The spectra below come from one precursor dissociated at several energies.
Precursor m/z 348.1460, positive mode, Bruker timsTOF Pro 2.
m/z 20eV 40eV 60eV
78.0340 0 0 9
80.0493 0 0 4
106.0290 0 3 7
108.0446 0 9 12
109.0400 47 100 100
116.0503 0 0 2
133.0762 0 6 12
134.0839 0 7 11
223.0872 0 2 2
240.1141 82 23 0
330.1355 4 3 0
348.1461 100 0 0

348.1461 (C19H18N5O2+) dominates at low energy and 109.0400 (C5H5N2O+) at high energy.
{"adduct": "[M+H]+", "fragments": "240.1141 C14H14N3O+, 134.0839 C8H10N2+, 133.0762 C8H9N2+, 109.0400 C5H5N2O+, 108.0446 C6H6NO+", "formula": "C19H17N5O2", "smiles": "Cc1cc(C(=O)Nc2ccc3c(c2)CCN3C(=O)c2cccnc2)[nH]n1"}
